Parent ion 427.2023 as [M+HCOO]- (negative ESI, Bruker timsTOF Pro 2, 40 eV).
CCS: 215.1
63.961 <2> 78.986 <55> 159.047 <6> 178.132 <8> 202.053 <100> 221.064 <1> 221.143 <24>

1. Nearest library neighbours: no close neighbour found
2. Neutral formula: C18H30N4O3S
3. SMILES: Cc1cc(NC(=O)NC2CCCCC2S(C)(=O)=O)nn1C1CCCCC1
